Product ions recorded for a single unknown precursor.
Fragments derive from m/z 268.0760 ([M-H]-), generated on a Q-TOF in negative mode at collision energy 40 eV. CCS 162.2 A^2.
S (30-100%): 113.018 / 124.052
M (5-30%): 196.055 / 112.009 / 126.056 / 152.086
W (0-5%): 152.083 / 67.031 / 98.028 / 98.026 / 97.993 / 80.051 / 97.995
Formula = C11H15N3O3S
Smiles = n1c(C)csc1NC(=O)CN1CCCC1C(=O)O
